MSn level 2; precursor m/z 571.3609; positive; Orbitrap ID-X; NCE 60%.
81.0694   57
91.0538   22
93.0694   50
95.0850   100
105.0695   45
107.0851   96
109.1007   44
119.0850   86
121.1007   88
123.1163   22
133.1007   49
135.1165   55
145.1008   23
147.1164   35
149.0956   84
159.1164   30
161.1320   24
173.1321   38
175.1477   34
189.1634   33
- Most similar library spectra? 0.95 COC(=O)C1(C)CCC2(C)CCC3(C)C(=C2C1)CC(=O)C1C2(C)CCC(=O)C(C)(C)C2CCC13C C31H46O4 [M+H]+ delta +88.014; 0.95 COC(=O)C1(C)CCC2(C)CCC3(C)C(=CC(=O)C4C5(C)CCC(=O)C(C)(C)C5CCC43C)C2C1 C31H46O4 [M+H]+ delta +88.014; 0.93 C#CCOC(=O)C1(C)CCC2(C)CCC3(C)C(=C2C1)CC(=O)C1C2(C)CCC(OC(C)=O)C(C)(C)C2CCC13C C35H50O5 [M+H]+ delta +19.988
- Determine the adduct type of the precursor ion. [M+H]+
- Exact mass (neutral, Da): 570.3557
- Which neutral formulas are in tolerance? C36H44F2N4 (+0.4 ppm), C35H48F2O4 (+2.7 ppm), C34H50O7 (-3.6 ppm); 94 CHNOPSFCl formulas within 5 ppm
- Which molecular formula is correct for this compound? C34H50O7
- What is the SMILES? C1(=O)C=C2C3CC(C)(C(=O)O)CCC3(C)CCC2(C)C2(C)CCC3C(C)(C)C(OC(=O)CCC(=O)O)CCC3(C)C12
- Compound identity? carbenoxolone
